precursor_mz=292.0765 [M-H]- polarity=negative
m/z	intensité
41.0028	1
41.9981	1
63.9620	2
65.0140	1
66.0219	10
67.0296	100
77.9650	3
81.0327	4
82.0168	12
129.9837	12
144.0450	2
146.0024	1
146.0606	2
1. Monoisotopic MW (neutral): 293.0834
2. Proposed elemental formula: C13H15N3O3S
3. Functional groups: methoxy; sulfonamide; benzene ring; pyrazole
4. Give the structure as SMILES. COc1cccc2c1CCC2NS(=O)(=O)c1cn[nH]c1
5. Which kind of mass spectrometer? Orbitrap ID-X
6. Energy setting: 60% (normalized)
